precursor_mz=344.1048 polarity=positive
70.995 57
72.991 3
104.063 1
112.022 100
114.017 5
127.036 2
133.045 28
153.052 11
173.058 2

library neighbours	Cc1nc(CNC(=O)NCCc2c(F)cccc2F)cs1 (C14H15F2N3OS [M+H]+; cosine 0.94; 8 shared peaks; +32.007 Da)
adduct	[M+H]+
formula	C15H16F3N3OS
smiles	C(F)(F)(F)c1ccccc1C(C)NC(=O)NCc1csc(C)n1
instrument	Bruker timsTOF Pro 2
collision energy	60 eV
ccs	171.9
